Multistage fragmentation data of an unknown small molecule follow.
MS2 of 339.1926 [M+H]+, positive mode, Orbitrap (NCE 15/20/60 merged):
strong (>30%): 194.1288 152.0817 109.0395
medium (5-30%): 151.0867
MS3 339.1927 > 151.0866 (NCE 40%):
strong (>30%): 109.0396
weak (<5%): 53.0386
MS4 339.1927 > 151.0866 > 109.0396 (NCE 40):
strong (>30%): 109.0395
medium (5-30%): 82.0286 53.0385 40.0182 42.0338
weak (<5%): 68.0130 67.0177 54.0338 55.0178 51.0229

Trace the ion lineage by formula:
C18H23N6O+ -(C10H12N4)-> C8H11N2O+ -(C3H6)-> C5H5N2O+
- Deduce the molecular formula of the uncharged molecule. C18H22N6O
- Connectivity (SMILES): Cc1c(C(=O)NCCn2cc(-c3ccccc3)nn2)cnn1C(C)C
